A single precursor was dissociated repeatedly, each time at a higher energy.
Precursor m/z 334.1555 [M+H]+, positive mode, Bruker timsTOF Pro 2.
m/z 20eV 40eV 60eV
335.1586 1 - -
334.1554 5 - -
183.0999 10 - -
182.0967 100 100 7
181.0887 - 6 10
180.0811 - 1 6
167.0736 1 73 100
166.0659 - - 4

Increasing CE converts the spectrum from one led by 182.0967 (C13H12N+) to one led by 167.0736 (C12H9N+).
Q: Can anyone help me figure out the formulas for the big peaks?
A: 182.0967 C13H12N+; 167.0736 C12H9N+
Q: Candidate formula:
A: C20H19N3O2
Q: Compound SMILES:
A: Cc1cccc(C(NC(=O)c2cc(C3CC3)on2)c2ccccn2)c1
